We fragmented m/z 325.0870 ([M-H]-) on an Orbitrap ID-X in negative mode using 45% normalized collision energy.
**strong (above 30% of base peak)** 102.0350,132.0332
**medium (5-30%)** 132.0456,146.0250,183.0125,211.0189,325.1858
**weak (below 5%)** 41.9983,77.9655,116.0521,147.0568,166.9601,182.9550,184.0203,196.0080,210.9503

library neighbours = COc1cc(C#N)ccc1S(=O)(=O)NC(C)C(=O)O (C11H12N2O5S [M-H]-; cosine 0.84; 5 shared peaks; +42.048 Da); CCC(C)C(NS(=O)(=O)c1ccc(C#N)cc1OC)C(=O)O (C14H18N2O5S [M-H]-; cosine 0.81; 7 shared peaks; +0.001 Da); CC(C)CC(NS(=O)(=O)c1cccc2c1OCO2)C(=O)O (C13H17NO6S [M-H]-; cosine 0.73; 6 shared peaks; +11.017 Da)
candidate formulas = C14H16ClFN4O2 (-0.9 ppm), C9H17Cl2FN8 (+1.7 ppm), C14H18N2O5S (+1.9 ppm), C11H17ClF2N4O3 (-4.4 ppm), C15H11FN6O2 (+4.7 ppm); 39 CHNOPSFCl formulas within 5 ppm
formula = C14H18N2O5S
fragments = 211.0189 C8H7N2O3S-; 132.0456 C8H6NO-; 102.0350 C7H4N-
